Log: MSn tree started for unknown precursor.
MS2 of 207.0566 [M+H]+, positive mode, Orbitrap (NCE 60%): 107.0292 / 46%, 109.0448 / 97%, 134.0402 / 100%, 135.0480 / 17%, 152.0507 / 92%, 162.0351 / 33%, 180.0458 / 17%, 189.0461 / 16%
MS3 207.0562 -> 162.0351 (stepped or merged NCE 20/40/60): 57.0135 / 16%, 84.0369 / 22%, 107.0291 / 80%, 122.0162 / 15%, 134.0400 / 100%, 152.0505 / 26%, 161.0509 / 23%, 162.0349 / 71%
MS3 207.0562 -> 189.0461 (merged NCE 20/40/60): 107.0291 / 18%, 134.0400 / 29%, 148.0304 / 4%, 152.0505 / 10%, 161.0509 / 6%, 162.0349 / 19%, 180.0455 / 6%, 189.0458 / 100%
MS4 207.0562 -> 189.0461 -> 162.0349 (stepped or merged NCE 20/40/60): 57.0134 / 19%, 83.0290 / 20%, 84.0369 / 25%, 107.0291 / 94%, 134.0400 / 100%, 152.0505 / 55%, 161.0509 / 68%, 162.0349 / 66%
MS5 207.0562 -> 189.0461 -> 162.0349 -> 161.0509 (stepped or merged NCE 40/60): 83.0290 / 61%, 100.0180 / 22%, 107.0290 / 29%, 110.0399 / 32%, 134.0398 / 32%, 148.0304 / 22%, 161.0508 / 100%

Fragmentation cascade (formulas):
C10H8FN2O2+ -(CH3NO)-> C9H5FNO+
C10H8FN2O2+ -(H2O)-> C10H6FN2O+ -(CHN)-> C9H5FNO+
Formula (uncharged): C10H7FN2O2
Structure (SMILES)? O=C(O)c1cc(F)ccc1-n1ccnc1
Substance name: 5-fluoro-2-(1H-imidazol-1-yl)benzoic acid
